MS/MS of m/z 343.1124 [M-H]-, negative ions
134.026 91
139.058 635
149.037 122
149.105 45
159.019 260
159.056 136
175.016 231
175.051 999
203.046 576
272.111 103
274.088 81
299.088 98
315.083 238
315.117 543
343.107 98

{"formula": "C18H20N2O3S", "fragments": "315.117 C17H19N2O2S-; 315.083 C16H15N2O3S-; 203.046 C10H7N2O3-; 175.051 C9H7N2O2-; 175.016 C8H3N2O3-; 159.056 C9H7N2O-; 159.019 C8H3N2O2-; 139.058 C8H11S-", "neutral_losses": "CO (carbon monoxide) to 315.117, C2H4 (ethylene) to 315.083", "groups": "amide; lactam; benzene ring; thiophene", "smiles": "CCCc1cc(C(=O)Nc2ccc3c(c2)NC(=O)C(C)O3)sc1C", "instrument": "Bruker timsTOF Pro 2", "collision_energy": "40 eV", "ccs": "201.6"}
